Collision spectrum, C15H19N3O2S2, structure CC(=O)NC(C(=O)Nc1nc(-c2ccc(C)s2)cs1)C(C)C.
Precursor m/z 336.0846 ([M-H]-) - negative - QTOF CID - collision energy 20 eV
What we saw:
195.005 (100, C8H7N2S2-), 260.086 (7), 294.074 (26, C13H16N3OS2-), 336.084 (88, C15H18N3O2S2-)
